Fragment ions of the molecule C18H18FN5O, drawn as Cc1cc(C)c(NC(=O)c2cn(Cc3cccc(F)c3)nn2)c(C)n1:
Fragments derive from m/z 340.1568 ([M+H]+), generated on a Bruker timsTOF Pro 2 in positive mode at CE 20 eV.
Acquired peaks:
340.157:100[C18H19FN5O+] 203.106:55 312.151:47 147.092:45[C9H11N2+] 284.156:25 163.088:11[C9H11N2O+] 159.093:5 189.103:4
CCS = 189.6
